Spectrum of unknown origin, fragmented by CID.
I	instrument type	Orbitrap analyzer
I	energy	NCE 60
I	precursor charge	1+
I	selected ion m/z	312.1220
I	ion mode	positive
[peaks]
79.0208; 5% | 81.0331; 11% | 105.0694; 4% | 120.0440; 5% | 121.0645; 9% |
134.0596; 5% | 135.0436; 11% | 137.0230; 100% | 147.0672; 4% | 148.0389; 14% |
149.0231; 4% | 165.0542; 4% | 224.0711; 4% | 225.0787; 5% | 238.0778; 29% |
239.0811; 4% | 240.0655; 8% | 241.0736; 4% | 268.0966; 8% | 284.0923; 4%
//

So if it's [M+H]+, the molecule itself is 312.1220 - 1.0073 = 311.1147 Da.
The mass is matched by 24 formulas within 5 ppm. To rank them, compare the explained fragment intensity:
C12H18N5O3P 0.0 ppm, 84%
C13H18ClN5O2 -0.6 ppm, 84%
C11H14FN7O3 +1.6 ppm, 84%
C18H17NO4 -3.3 ppm, 84%
Equal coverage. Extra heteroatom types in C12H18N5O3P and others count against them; C18H17NO4 stands (-3.3 ppm, RDBE 11).
Sub-formulas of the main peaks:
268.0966 C16H14NO3+, loss of C2H4O
240.0655 C14H10NO3+, loss of C4H8O
225.0787 C14H11NO2+, loss of C4H7O2
148.0389 C8H6NO2+, loss of C10H12O2
135.0436 C8H7O2+, loss of C10H11NO2
121.0645 C8H9O+, loss of C10H9NO3
81.0331 C5H5O+, loss of C13H13NO3
Q: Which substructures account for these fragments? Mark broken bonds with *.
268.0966 *c1ccc(-c2oncc2-c2ccc(OC)cc2)c(O)c1
135.0436 *c1ccc(OCC)cc1O
121.0645 *c1ccc(OCC)cc1*
What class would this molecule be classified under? Benzenoids > Phenol ethers
Name: 5-ethoxy-2-[4-(4-methoxyphenyl)-1,2-oxazol-5-yl]phenol; Formula: C18H17NO4; SMILES: CCOc1ccc(-c2oncc2-c2ccc(OC)cc2)c(O)c1
